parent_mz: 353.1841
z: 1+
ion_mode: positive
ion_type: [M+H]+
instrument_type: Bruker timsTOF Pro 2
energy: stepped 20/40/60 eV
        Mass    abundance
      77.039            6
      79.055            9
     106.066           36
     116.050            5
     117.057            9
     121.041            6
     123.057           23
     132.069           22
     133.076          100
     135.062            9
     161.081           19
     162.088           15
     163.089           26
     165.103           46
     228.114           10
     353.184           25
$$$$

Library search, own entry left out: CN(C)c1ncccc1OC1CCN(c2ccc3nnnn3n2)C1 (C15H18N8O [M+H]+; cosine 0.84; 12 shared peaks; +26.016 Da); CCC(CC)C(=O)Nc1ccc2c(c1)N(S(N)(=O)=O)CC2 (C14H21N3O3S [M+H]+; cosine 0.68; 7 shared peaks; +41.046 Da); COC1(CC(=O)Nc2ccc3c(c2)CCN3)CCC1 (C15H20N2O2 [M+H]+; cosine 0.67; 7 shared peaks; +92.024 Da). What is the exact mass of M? 352.1760. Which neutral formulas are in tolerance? C11H25ClF4N6 (+0.8 ppm), C15H29ClN2O5 (+0.9 ppm), C19H23F3N2O (+1.6 ppm), C17H20N8O (+2.3 ppm), C17H28N4S2 (+3.6 ppm); 47 CHNOPSFCl formulas within 10 ppm. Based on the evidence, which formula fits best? C17H20N8O. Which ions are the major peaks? 165.103 C9H13N2O+; 133.076 C8H9N2+; 106.066 C7H8N+. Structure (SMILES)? c1ccc(OC2CCN(c3ccc4nnnn4n3)C2)c(N2CCCC2)n1. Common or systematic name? 2-(pyrrolidin-1-yl)-3-[(1-{[1,2,3,4]tetrazolo[1,5-b]pyridazin-6-yl}pyrrolidin-3-yl)oxy]pyridine.
